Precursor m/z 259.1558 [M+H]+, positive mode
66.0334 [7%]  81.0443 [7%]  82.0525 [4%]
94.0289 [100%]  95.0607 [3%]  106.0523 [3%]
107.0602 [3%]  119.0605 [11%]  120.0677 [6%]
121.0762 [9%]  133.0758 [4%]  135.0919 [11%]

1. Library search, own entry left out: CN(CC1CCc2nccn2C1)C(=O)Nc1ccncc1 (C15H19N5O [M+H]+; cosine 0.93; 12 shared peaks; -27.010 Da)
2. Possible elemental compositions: C14H18N4O (+1.8 ppm), C11H19FN4O2 (-2.6 ppm), C14H26S2 (+3.6 ppm), C13H23ClN2O (-5.3 ppm), C13H22O5 (+7.0 ppm); 10 CHNOPSFCl formulas within 10 ppm
3. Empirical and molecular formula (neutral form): C14H18N4O
4. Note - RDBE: 8
5. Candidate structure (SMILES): CN(CC1CCc2nccn2C1)C(=O)c1cc[nH]c1
6. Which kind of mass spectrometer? Bruker timsTOF Pro 2
7. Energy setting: 60 eV
8. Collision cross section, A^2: 158.8
